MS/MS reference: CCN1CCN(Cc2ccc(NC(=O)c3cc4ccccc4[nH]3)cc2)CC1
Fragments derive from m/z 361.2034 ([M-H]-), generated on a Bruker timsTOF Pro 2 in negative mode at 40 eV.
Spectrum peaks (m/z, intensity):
115.0433 5
116.0508 100
205.0903 7
248.0966 45
361.2050 16
Collision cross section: 206.9
